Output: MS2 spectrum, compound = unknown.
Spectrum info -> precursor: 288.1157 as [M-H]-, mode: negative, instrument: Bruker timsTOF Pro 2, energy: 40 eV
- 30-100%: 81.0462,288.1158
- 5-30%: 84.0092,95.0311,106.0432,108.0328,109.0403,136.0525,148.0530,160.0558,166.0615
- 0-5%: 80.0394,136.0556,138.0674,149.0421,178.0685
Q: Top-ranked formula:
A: C15H16FN3O2
Q: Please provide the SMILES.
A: Cc1[nH]ncc1C(=O)N1CC(O)CC1c1ccc(F)cc1
